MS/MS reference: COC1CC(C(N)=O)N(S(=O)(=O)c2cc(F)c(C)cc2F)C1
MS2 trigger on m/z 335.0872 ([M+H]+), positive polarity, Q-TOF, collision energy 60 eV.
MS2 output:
95.0305 = 9
101.0213 = 19
107.0297 = 14
115.0364 = 19
127.0361 = 100
143.0310 = 18
155.0420 = 5
190.9979 = 3
Collision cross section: 167.7
